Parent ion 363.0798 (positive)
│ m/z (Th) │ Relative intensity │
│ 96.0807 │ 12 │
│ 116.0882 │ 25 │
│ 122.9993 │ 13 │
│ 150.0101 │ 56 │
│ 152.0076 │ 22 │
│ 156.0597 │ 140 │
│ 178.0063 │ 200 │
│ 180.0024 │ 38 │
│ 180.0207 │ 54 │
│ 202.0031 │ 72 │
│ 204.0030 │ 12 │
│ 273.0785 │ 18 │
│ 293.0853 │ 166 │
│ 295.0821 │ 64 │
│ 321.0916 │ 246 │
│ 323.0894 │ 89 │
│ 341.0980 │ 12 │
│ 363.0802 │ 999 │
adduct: [M+Na]+
candidate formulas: C15H15ClF2N4O (+1.0 ppm), C13H22FO5PS (-1.1 ppm), C11H20ClF3O6 (+1.6 ppm), C12H19ClF2N4OS (-8.9 ppm); 97 CHNOPSFCl formulas within 10 ppm
formula: C15H15ClF2N4O
fragments: 321.0916 C15H15ClFN4O+; 156.0597 C6H9F2NNa+
smiles: O=C(c1cn(-c2ccccc2Cl)nn1)N1CCCCC1C(F)F
name: 1-[1-(2-chlorophenyl)-1H-1,2,3-triazole-4-carbonyl]-2-(difluoromethyl)piperidine
instrument: Bruker timsTOF Pro 2
collision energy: 20/40/60 eV combined
ccs: 187.1
